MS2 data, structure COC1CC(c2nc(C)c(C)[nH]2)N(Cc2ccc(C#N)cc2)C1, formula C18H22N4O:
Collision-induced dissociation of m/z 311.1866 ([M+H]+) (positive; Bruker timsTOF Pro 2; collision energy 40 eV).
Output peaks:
m/z | 89.0389 | 97.0767 | 109.0768 | 116.0498 | 123.0925 | 135.0923 | 147.0922 | 149.1080 | 151.0871 | 183.0921 | 215.1187
intensity | 3 | 41 | 5 | 100 | 4 | 9 | 13 | 2 | 3 | 65 | 26
